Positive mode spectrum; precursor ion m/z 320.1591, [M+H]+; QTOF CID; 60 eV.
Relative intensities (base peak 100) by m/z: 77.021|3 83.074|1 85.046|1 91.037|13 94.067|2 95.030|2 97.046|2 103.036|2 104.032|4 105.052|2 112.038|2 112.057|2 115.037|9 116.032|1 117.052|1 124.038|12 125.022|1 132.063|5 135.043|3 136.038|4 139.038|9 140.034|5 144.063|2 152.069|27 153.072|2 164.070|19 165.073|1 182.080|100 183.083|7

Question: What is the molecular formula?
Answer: C14H20F3N3O2
Question: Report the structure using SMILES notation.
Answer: OC1(C(F)(F)F)CCCN(Cc2nc(C3CCCC3)no2)C1
